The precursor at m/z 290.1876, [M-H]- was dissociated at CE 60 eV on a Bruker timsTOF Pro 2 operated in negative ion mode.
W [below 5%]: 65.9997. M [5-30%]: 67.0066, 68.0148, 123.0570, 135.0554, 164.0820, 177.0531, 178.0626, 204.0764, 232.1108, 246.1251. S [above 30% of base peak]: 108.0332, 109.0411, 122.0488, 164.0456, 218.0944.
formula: C16H25N3O2
smiles: Cc1nc(C(=O)N2CCC(CCC(C)C)CC2)cc(=O)[nH]1
